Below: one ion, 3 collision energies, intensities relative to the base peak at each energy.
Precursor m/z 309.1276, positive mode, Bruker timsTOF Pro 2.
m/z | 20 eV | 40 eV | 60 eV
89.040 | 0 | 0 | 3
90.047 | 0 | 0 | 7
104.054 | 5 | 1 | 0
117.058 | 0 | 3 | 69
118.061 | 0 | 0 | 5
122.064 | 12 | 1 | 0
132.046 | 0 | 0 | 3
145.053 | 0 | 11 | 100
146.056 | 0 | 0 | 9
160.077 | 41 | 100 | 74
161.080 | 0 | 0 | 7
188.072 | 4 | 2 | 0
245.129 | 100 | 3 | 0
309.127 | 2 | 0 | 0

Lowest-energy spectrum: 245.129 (C14H17N2O2+) on top. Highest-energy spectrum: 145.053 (C9H7NO+) on top.
What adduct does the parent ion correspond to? [M+H]+. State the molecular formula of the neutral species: C15H20N2O3S. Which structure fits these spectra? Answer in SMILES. COc1ccc2[nH]cc(CC(=O)NC(C)CS(C)=O)c2c1.
